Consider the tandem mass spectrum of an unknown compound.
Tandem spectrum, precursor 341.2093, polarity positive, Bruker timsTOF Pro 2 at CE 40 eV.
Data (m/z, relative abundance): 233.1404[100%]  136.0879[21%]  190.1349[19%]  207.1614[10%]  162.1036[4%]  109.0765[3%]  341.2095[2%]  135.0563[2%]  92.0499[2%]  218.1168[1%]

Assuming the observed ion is [M+H]+, M is 341.2093 - 1.0073 = 340.2020 Da.
Formula: C18H24N6O, +2.5 ppm, RDBE 10 (one of 33 candidates at 10 ppm).
Taking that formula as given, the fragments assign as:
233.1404 C12H17N4O+, loss of C6H8N2
207.1614 C11H19N4+, loss of C7H6N2O
190.1349 C11H16N3+, loss of C7H9N3O
162.1036 C9H12N3+, loss of C9H13N3O
136.0879 C7H10N3+, loss of C11H15N3O
Bond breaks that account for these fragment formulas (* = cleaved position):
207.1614 *NC1CCN(c2cc(CC)ncn2)CC1
190.1349 *C1CCN(c2cc(CC)ncn2)CC1
Pretty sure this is N(Cc1ccncc1)C(=O)NC1CCN(c2cc(CC)ncn2)CC1 - formula checks out as C18H24N6O.
